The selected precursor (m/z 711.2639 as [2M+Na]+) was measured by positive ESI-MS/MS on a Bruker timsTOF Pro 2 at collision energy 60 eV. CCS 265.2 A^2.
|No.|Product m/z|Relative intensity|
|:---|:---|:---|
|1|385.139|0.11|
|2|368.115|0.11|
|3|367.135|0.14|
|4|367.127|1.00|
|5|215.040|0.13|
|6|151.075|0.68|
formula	C18H20N2O5
rdbe	10
groups	carboxylic acid, amide, methoxy, benzene ring, pyridine
name	6-{[(2,4-dimethoxyphenyl)methyl](methyl)carbamoyl}-2-methylpyridine-3-carboxylic acid
smiles	COc1ccc(CN(C)C(=O)c2ccc(C(=O)O)c(C)n2)c(OC)c1
